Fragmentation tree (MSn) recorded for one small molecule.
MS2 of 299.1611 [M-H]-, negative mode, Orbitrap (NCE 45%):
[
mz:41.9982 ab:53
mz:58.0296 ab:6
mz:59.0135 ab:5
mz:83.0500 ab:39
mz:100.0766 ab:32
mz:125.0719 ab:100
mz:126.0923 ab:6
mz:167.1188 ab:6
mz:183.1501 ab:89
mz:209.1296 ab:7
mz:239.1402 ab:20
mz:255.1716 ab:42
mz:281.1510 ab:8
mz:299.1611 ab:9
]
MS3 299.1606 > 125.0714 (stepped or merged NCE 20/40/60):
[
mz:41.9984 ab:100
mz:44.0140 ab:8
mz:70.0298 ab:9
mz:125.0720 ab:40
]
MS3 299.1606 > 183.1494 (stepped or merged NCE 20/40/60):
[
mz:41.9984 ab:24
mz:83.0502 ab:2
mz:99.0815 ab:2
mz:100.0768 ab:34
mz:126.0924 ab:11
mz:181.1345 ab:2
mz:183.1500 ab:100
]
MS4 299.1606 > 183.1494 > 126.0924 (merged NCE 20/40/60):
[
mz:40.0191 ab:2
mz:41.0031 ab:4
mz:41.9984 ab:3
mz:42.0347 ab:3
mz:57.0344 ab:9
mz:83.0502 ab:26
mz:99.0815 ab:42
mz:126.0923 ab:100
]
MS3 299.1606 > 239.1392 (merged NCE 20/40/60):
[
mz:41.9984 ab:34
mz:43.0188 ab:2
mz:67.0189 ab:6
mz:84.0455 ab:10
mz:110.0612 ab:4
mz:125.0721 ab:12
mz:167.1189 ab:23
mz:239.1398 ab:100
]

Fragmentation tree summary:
C14H23N2O5- -(C8H14O4)-> C6H9N2O-
C14H23N2O5- -(C4H4O4)-> C10H19N2O- -(C3H7N)-> C7H12NO-
C14H23N2O5- -(C2H4O2)-> C12H19N2O3-
{"formula": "C14H24N2O5", "smiles": "C1(NC(=O)CC(C)CC(=O)O)CCN(C(=O)OCC)CC1"}
